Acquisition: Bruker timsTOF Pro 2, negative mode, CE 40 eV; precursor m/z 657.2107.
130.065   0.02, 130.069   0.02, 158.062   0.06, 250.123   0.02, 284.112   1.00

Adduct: [2M-H]-
Formula: C18H19NO3S
Fragments: 284.112 C17H18NOS-, 158.062 C10H8NO-
Smiles: CCc1sc(C(=O)N2CCC(C(=O)O)c3ccccc32)cc1C
